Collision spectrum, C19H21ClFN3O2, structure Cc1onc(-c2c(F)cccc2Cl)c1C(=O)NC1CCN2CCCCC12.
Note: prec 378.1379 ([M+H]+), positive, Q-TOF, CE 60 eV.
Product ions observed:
>30% at m/z 195.9970, 168.0021, 96.0816.
5-30% at m/z 140.9910, 124.1133, 122.0972.
<5% at m/z 195.0127, 133.0327, 132.0255, 94.0655, 82.0657, 80.0499.
